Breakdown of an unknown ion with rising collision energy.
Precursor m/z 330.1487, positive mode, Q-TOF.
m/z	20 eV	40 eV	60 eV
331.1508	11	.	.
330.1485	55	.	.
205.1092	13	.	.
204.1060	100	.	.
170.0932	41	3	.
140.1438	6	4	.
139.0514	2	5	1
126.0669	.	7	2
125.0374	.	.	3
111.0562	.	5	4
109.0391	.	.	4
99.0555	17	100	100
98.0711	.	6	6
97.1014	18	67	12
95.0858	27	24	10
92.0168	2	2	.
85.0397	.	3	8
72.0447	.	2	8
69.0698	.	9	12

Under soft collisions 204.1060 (C9H18NO2S+) leads; under hard collisions 99.0555 (C4H7N2O+) leads.
Precursor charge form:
[M+H]+
Annotate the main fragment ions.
204.1060 C9H18NO2S+; 170.0932 C7H12N3O2+; 99.0555 C4H7N2O+; 97.1014 C7H13+; 95.0858 C7H11+; 69.0698 C5H9+
Composition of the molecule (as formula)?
C14H23N3O4S
SMILES:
O=S(=O)(CC1CCCCC1)N(C)CC(=O)Nc1cc(C)on1
